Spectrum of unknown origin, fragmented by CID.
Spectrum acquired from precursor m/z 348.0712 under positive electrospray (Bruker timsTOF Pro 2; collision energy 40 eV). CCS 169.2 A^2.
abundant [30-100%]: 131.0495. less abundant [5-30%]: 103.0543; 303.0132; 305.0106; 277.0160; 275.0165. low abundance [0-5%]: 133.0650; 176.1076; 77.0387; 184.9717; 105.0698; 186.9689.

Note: [M+H]+ assumed; M = 348.0712 - 1.0073 = 347.0639 Da.
The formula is C16H18BrN3O (+1.7 ppm, RDBE 9).
Peak-by-peak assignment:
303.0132 C14H12BrN2O+, loss of dimethylamine or ethylamine (C2H7N)
275.0165 C13H12BrN2+, loss of C3H7NO
133.0650 C9H9O+, loss of C7H10BrN3
131.0495 C9H7O+, loss of C7H12BrN3
103.0543 C8H7+, loss of C8H12BrN3O
Pieces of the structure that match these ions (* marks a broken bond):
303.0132 *C(=O)c1cccc(CCNc2ccc(Br)cn2)c1
275.0165 *c1cccc(CCNc2ccc(Br)cn2)c1
133.0650 *CCc1cccc(C(*)=O)c1
131.0495 *CCc1cccc(C(*)=O)c1
Pretty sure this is CN(C)C(=O)c1cccc(CCNc2ccc(Br)cn2)c1 - formula checks out as C16H18BrN3O.
